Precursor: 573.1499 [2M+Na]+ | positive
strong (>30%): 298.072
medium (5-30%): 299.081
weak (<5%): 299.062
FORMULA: C15H9N5O
PRECURSOR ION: C30H18N10NaO2+
RDBE: 14
INSTRUMENT: Bruker timsTOF Pro 2
COLLISION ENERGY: 40 eV
CCS: 222.0
